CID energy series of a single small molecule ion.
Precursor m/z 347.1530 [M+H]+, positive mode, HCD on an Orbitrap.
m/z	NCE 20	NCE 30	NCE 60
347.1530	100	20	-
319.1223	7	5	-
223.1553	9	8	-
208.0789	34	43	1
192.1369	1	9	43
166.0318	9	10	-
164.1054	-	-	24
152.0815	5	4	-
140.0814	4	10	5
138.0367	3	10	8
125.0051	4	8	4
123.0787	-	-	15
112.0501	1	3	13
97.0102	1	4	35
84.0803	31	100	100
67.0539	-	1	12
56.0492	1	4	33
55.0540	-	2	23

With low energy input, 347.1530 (C17H23N4O2S+) is the prominent product ion; with high energy input, 84.0803 (C5H10N+) is.
Q: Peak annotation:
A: 208.0789 C11H14NOS+; 192.1369 C10H16N4+; 164.1054 C8H12N4+; 123.0787 C6H9N3+; 112.0501 C4H6N3O+; 97.0102 C5H5S+; 84.0803 C5H10N+; 67.0539 C5H7+
Q: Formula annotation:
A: C17H22N4O2S
Q: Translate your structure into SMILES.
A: CCOc1nccnc1NC1CCN(C(=O)Cc2cccs2)CC1
Q: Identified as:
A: 1-{4-[(3-ETHOXYPYRAZIN-2-YL)AMINO]PIPERIDIN-1-YL}-2-(THIOPHEN-2-YL)ETHAN-1-ONE
